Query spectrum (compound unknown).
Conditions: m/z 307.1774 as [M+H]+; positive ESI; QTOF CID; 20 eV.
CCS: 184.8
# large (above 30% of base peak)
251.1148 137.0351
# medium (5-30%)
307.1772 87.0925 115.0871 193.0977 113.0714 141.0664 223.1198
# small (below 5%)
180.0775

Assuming [M+H]+, what neutral mass results? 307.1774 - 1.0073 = 306.1701 Da.
Within 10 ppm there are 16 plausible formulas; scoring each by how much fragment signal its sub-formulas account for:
C12H23FN4O4 -0.7 ppm, 16%
C15H22N4O3 +3.0 ppm, 94%
C13H24F2N4S +3.8 ppm, 48%
C15H30O2S2 +4.6 ppm, 52%
C9H23N8O2P +6.4 ppm, 20%
m/z 137.0351 -> C6H5N2O2+ (from C15H22N4O3); no match within C15H30O2S2.
Chosen: C15H22N4O3. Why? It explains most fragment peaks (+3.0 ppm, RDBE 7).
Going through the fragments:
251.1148 C11H15N4O3+, loss of butene (C4H8)
193.0977 C10H13N2O2+, loss of C5H10N2O
137.0351 C6H5N2O2+, loss of C9H18N2O
115.0871 C5H11N2O+, loss of C10H12N2O2
87.0925 C4H11N2+, loss of C11H12N2O3
Pieces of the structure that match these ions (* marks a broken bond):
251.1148 *Oc1ccc(NC(=O)N2CCNC(=O)C2C)cn1
193.0977 *C(=O)Nc1ccc(OCC(C)C)nc1
137.0351 *Oc1ccc(NC(*)=O)cn1
115.0871 *N1CCNC(=O)C1C
Our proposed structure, CC(C)COc1ccc(NC(=O)N2CCNC(=O)C2C)cn1, matches the formula C15H22N4O3.
